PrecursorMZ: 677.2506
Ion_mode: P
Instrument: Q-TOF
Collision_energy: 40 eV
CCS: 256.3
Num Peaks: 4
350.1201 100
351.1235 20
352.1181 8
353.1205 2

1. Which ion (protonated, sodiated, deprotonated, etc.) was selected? [2M+Na]+
2. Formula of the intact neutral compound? C16H22FNO3S
3. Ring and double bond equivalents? 6
